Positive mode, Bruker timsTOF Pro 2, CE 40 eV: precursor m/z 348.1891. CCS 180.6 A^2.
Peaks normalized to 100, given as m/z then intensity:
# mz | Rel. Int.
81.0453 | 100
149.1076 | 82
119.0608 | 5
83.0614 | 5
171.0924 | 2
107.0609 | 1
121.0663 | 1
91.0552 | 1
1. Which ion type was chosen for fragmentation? [M+H]+
2. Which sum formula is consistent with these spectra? C19H23F2N3O
3. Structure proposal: c1(F)ccc(F)cc1C1CC(O)CN1Cc1ccn(C2CCCC2)n1
